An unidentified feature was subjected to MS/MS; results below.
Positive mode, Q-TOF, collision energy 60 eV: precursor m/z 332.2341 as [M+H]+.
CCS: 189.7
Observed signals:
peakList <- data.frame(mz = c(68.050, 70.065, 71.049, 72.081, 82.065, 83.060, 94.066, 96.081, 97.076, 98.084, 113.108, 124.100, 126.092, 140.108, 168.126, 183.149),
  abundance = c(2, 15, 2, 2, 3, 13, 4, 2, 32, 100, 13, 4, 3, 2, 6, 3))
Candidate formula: C19H29N3O2
Canonical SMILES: Cc1ccccc1NC(=O)CCN1CCN(CC2CCCO2)CC1
So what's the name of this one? N-(2-methylphenyl)-3-{4-[(oxolan-2-yl)methyl]piperazin-1-yl}propanamide
